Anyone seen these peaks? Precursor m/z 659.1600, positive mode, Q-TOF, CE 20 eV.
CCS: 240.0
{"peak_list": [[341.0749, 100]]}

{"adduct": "[2M+Na]+", "formula": "C15H14N2O6"}
